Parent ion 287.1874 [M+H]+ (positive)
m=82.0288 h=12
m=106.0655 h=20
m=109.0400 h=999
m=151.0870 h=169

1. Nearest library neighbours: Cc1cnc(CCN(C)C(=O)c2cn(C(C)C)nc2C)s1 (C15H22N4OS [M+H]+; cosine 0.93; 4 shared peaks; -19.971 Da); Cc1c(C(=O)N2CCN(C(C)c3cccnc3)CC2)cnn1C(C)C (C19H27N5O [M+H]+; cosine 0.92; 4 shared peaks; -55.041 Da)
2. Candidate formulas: C16H22N4O (+2.7 ppm), C14H27N2O2P (-3.1 ppm), C15H26O5 (+7.3 ppm); 11 CHNOPSFCl formulas within 10 ppm
3. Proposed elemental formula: C16H22N4O
4. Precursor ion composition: C16H23N4O+
5. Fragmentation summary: 151.0870 C8H11N2O+, 109.0400 C5H5N2O+
6. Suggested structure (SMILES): Cc1c(C(=O)N(C)C(C)c2ccccn2)cnn1C(C)C
7. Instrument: Bruker timsTOF Pro 2
8. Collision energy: 40 eV
9. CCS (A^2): 171.1
